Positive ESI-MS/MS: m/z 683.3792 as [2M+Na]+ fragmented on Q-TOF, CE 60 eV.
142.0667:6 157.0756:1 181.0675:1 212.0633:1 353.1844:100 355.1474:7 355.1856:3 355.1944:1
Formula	C19H26N2O3
Fragments	353.1844 C19H26N2NaO3+; 142.0667 C10H8N+
Smiles	CCOC(=O)C(NC(=O)Cc1c[nH]c2cccc(C)c12)C(C)(C)C
Name	ethyl (2S)-3,3-dimethyl-2-[2-(4-methyl-1H-indol-3-yl)acetamido]butanoate
